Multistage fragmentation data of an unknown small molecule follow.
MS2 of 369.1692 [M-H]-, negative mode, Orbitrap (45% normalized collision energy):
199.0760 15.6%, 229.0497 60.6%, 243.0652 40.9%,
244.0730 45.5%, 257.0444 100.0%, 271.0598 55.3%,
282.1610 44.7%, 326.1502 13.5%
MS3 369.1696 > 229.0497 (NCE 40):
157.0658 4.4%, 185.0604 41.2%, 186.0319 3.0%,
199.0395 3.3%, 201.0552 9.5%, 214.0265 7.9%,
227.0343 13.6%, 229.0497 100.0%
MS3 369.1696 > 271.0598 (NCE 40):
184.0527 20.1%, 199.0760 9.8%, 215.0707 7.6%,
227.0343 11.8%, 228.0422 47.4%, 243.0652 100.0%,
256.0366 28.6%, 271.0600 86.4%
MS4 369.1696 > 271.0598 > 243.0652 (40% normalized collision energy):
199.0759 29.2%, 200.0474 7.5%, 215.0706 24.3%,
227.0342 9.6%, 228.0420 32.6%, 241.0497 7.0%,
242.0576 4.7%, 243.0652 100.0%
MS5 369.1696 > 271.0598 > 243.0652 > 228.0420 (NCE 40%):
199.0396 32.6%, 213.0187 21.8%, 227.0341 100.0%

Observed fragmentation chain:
C22H25O5- -(C9H16O)-> C13H9O4-
C22H25O5- -(C7H14)-> C15H11O5- -(CO)-> C14H11O4- -(CH3)-> C13H8O4-
formula: C22H26O5
class: Naphthofurans
smiles: COC1=C(C)C(=O)c2c(cc(O)c3c2OC(C)C3(C)CCC=C(C)C)C1=O
name: Furaquinocin C
